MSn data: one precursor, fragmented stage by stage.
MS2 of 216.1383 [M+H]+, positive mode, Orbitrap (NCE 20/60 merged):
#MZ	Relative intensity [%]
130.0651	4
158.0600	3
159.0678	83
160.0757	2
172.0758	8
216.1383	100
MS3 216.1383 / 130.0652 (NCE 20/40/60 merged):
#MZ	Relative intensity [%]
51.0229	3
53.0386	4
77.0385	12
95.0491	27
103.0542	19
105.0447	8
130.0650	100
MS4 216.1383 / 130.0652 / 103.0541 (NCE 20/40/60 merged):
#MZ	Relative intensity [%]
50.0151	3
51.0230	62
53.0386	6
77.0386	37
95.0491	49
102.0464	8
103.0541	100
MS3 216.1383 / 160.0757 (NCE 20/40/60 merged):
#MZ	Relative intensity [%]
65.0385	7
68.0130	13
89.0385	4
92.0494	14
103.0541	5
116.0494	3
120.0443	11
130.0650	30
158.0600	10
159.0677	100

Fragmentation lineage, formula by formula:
C14H18NO+, minus C5H10O gives C9H8N+, minus CHN gives C8H7+
C14H18NO+, minus C4H8 gives C10H10NO+
Question: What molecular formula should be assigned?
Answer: C14H17NO
Question: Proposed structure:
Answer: C(CCCC)c1cc(=O)c2ccccc2[nH]1
Question: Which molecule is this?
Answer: 2-Pentyl-1H-quinolin-4-one
